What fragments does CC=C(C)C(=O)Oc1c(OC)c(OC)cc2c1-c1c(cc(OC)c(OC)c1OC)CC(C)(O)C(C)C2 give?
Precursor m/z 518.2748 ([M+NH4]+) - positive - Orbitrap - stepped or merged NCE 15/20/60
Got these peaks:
55.0540 <22> = C4H7+ | 83.0489 <17> = C5H7O+ | 313.1066 <4> = C18H17O5+ | 317.1021 <7> = C17H17O6+ | 318.1104 <5> | 323.1276 <10> = C20H19O4+ | 337.1443 <6> = C21H21O4+ | 355.1539 <6> = C21H23O5+ | 369.1695 <9> = C22H25O5+ | 370.1778 <5> | 401.1963 <100> = C23H29O6+ | 483.2375 <47> = C28H35O7+
